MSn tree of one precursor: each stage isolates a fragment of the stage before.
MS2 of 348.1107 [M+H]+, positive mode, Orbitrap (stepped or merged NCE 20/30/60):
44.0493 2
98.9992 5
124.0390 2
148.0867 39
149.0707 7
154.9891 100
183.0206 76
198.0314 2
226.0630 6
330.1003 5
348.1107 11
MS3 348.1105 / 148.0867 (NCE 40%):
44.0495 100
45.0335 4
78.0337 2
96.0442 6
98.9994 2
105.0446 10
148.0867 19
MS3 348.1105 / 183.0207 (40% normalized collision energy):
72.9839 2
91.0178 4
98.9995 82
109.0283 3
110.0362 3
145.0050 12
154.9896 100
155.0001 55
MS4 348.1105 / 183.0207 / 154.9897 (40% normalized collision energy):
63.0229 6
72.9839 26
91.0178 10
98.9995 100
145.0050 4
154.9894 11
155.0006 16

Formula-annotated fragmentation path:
C17H19ClN3O3+, minus C9H9ClO3 gives C8H10N3+
C17H19ClN3O3+, minus C8H11N3O gives C9H8ClO2+, minus C2H4 gives C7H4ClO2+
Which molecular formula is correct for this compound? C17H18ClN3O3. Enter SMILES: CCOc1ccc(C(=O)NCCNC(=O)c2ccccn2)cc1Cl.
